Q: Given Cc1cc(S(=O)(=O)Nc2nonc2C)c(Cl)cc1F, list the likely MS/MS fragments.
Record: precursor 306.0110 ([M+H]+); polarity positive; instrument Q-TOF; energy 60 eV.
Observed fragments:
strong (>30%): 107.030 [C7H4F+] 108.037 [C7H5F+] 116.991 143.006 [C7H5ClF+]
medium (5-30%): 83.030 95.030 [C6H4F+]
